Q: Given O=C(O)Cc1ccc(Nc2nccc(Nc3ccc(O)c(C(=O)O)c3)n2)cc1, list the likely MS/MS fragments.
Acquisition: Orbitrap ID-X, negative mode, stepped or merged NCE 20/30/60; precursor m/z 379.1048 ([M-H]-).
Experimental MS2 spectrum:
{"mz": [92.0246,118.0289,130.0414,131.0604,132.0319,132.0444,133.0397,158.0473,159.0551,197.0817,249.1127,291.1231,335.1127,361.0919,379.1024],
 "intensity": [9,3,3,90,4,6,3,7,16,5,2,100,11,3,44],
 "label": ["C4H2N3-","C7H4NO-","","","","C8H6NO-","","","","","C15H13N4-","C17H15N4O-","C18H15N4O3-","C19H13N4O4-","C19H15N4O5-"]}
